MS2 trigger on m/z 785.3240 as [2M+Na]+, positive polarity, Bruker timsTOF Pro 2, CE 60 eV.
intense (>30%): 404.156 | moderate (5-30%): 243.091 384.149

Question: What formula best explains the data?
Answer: C19H22F3N3O2
Question: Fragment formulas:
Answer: 243.091 C12H13FN2NaO+
Question: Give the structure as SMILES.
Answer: O=C(NCC1CCCC1(F)F)N1CCC(c2noc3cc(F)ccc23)CC1
